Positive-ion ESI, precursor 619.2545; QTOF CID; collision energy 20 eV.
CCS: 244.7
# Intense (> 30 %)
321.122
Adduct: [2M+Na]+
Formula: C17H18N2O3
Rdbe: 10
